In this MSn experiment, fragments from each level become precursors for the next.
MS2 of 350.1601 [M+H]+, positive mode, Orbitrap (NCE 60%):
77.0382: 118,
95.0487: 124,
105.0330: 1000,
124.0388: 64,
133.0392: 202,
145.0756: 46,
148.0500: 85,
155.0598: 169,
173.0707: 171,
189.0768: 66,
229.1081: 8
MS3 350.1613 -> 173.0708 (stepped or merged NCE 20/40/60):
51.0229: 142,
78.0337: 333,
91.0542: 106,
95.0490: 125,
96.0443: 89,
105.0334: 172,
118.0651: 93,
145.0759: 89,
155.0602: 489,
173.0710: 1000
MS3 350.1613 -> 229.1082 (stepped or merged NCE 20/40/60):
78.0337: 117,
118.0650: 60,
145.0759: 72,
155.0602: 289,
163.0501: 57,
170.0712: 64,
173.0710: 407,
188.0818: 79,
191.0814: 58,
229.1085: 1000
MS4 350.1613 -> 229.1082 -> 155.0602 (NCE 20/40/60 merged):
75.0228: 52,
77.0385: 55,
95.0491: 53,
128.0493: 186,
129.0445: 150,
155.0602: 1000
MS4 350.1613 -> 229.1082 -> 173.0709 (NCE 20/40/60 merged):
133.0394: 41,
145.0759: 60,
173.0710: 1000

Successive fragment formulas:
C19H20N5O2+ -(C9H11N3O)-> C10H9N2O+
C19H20N5O2+ -(C7H7NO)-> C12H13N4O+ -(C2H6N2O)-> C10H7N2+
C19H20N5O2+ -(C7H7NO)-> C12H13N4O+ -(C2H4N2)-> C10H9N2O+
Formula: C19H19N5O2
Smiles: Cc1noc(-c2cccnc2N2CCC(NC(=O)c3ccccc3)C2)n1
